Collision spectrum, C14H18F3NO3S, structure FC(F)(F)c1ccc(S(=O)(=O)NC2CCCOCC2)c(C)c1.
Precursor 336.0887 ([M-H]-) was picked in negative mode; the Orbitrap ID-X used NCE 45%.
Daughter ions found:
63.9619; I=97
64.9698; I=18
154.0467; I=30
159.0421; I=12
174.0529; I=100
200.0686; I=65
202.1032; I=9
214.0843; I=28
223.0041; I=15
232.1137; I=13
238.0148; I=17
336.0881; I=43
